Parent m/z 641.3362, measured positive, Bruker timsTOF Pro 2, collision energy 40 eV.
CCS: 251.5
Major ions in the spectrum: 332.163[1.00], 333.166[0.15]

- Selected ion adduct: [2M+Na]+
- Neutral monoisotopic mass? 309.1729
- Molecular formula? C20H23NO2
